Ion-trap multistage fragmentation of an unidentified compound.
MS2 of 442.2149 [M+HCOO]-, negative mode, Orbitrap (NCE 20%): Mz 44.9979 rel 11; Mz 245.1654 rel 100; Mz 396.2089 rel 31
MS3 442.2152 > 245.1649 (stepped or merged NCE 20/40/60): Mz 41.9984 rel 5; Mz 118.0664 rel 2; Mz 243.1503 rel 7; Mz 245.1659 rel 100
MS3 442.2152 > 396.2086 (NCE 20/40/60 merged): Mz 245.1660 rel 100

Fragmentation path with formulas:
C24H29FN3O4- -(C9H8FNO3)-> C15H21N2O-
C24H29FN3O4- -(CH2O2)-> C23H27FN3O2-
{"formula": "C23H28FN3O2", "smiles": "Cc1ccc(CNC(=O)C2(C)CCN(C(=O)Nc3ccc(C)c(F)c3)CC2)cc1", "name": "N1-(3-FLUORO-4-METHYLPHENYL)-4-METHYL-N4-[(4-METHYLPHENYL)METHYL]PIPERIDINE-1,4-DICARBOXAMIDE"}
